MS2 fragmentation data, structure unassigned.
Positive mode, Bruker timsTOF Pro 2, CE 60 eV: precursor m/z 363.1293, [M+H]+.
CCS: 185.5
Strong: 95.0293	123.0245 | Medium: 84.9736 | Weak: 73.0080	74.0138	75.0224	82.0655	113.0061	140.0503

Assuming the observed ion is [M+H]+, M is 363.1293 - 1.0073 = 362.1220 Da.
Note: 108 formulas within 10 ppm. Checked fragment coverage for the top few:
C19H23ClN2OS +0.2 ppm, 100%
C18H23N2O2PS +0.7 ppm, 100%
C17H19FN4O2S +2.1 ppm, 100%
C17H22N4OS2 -4.1 ppm, 100%
Fragment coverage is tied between C17H19FN4O2S and C17H22N4OS2; the assignment is C17H19FN4O2S (+2.1 ppm, RDBE 10).
Key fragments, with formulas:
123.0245 C7H4FO+, loss of C10H16N4OS
95.0293 C6H4F+, loss of C11H16N4O2S
The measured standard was N-[1-(4-ethyl-1,2,3-thiadiazole-5-carbonyl)piperidin-4-yl]-4-fluorobenzamide (C17H19FN4O2S), SMILES CCc1nnsc1C(=O)N1CCC(NC(=O)c2ccc(F)cc2)CC1.
